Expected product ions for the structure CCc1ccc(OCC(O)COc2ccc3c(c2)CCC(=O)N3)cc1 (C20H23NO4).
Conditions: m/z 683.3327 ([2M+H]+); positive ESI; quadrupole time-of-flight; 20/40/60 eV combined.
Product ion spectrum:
135.0805: 35 [C9H11O+]
161.0968: 143 [C11H13O+]
162.0562: 59 [C9H8NO2+]
164.0713: 45 [C9H10NO2+]
176.0715: 37 [C10H10NO2+]
202.0864: 121 [C12H12NO2+]
342.1710: 1000 [C20H24NO4+]
CCS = 281.4
